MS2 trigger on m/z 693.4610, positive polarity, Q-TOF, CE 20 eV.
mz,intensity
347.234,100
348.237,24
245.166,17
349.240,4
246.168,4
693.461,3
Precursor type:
[2M+H]+
Formula:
C20H30N2O3
Annotated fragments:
347.234 C20H31N2O3+, 245.166 C15H21N2O+
SMILES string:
CC(NC(=O)NCc1ccc(COC2CCOCC2)cc1)C1CCC1
